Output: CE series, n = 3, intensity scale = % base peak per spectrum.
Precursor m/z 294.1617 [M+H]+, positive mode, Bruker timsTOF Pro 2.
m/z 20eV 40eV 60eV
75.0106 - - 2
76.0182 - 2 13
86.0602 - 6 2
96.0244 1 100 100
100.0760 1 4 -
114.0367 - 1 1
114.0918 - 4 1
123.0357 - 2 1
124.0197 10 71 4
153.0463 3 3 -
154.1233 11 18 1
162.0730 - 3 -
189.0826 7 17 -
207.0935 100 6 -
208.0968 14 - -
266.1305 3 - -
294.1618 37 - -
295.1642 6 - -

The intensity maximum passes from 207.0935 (C11H12FN2O+) at low energy to 96.0244 (C5H3FN+) at high energy.
fragments	207.0935 C11H12FN2O+; 189.0826 C11H10FN2+; 154.1233 C9H16NO+; 124.0197 C6H3FNO+; 96.0244 C5H3FN+; 76.0182 C5H2N+
formula	C15H20FN3O2
smiles	CC1C(N2CCOCC2)CCN1C(=O)c1ccc(F)cn1
